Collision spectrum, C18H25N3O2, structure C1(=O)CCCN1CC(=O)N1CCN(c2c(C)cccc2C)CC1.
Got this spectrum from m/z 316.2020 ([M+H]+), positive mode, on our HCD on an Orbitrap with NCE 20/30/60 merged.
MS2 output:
69.0331=0.07
70.0647=0.26
98.0596=1.00
126.0544=0.63
148.1116=0.05
191.1538=0.33
316.2015=0.25
